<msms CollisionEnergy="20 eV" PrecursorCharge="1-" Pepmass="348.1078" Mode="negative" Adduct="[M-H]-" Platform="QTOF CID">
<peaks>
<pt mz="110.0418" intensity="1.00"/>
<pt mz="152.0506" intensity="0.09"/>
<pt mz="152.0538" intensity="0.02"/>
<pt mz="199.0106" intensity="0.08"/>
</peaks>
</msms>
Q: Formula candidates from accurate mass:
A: C18H20FNO3S (+0.8 ppm), C12H26Cl2FN3OS (-2.0 ppm), C15H21F2NO4S (-2.5 ppm), C16H20ClN5S (+6.5 ppm); 79 CHNOPSFCl formulas within 10 ppm
Q: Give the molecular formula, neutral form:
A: C18H20FNO3S
Q: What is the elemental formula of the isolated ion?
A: C18H19FNO3S-
Q: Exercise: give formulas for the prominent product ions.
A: 199.0106 C8H6FNO2S-; 110.0418 C6H5FN-
Q: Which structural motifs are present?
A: amide; benzene ring; aryl fluoride
Q: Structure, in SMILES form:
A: CC(C)Oc1ccccc1CS(=O)CC(=O)Nc1cccc(F)c1
